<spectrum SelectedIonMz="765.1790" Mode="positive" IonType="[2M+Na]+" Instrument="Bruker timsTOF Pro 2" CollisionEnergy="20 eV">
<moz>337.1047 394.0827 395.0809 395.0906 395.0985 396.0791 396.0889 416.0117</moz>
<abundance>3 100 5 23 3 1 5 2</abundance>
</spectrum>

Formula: C18H17N3O4S
Rdbe: 12
